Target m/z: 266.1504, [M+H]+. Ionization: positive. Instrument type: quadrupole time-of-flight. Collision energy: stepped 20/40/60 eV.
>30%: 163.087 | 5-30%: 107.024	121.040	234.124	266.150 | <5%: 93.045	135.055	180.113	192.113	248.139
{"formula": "C13H19N3O3", "name": "methyl 3-({7-methyl-5H,6H,7H,8H-imidazo[1,2-a]pyridin-2-yl}formamido)propanoate", "smiles": "COC(=O)CCNC(=O)c1cn2c(n1)CC(C)CC2"}
